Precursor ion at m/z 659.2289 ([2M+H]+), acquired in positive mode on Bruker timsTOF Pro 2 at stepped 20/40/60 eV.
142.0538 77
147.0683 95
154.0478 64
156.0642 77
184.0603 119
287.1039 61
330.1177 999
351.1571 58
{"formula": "C13H14F3N5O2", "rdbe": "8", "smiles": "CN(CC(O)C(F)(F)F)C(=O)Cn1nnc(-c2ccccc2)n1", "name": "N-methyl-2-(5-phenyl-2H-1,2,3,4-tetrazol-2-yl)-N-(3,3,3-trifluoro-2-hydroxypropyl)acetamide"}
